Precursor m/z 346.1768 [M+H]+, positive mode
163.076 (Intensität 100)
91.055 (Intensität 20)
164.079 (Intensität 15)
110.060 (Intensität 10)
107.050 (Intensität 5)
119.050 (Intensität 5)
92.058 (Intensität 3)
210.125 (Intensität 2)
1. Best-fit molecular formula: C18H23N3O4
2. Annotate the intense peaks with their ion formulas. 163.076 C10H11O2+, 119.050 C8H7O+, 110.060 C6H8NO+, 107.050 C7H7O+, 91.055 C7H7+
3. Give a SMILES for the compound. c1(CN(C)C(=O)NC(C)c2ccc3c(c2)OCCO3)c(C)noc1C
4. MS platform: Bruker timsTOF Pro 2
5. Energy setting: stepped 20/40/60 eV
6. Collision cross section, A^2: 180.9
